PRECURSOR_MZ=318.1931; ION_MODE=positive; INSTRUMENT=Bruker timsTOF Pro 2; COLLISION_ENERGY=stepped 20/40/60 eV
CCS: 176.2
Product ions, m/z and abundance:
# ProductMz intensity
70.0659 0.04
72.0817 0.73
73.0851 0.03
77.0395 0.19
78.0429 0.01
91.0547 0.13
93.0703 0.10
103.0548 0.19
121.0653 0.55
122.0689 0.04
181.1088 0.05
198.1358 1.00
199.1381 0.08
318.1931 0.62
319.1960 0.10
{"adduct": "[M+H]+", "formula": "C16H23N5O2", "smiles": "CC(NC(=O)Nc1ccn(CCN(C)C)n1)c1cccc(O)c1"}
